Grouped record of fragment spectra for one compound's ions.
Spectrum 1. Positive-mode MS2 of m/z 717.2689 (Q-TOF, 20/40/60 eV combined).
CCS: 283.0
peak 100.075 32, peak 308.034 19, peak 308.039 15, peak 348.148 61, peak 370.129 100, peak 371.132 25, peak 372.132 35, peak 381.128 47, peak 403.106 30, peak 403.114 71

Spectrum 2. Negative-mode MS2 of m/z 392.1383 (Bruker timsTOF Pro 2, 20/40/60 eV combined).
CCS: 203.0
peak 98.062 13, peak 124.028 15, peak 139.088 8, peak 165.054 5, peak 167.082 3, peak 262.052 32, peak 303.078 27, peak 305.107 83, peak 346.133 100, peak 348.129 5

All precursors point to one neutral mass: 347.1398 from 717.2689 as [2M+Na]+; 347.1401 from 392.1383 as [M+HCOO]-.
What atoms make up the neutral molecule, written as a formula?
C18H22ClN3O2
For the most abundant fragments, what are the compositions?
from the [2M+Na]+ precursor, 370.129 C18H22ClN3NaO2+; 100.075 C5H10NO+
2D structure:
Cc1noc(C(C)C)c1NC(=O)NC1CC(c2ccc(Cl)cc2)C1
